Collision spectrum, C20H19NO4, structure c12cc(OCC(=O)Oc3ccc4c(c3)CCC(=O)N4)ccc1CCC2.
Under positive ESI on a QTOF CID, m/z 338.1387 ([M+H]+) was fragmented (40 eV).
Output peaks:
# abundant [>30%]
163.063 [C9H9NO2+] 164.071 [C9H10NO2+]
# less abundant [5-30%]
117.070 [C9H9+] 119.086 [C9H11+] 122.061 [C7H8NO+] 133.065 [C9H9O+] 135.068 [C8H9NO+] 148.076 [C9H10NO+] 161.084 [C10H11NO+] 162.055 [C9H8NO2+]
# low abundance [<5%]
91.055 [C7H7+]
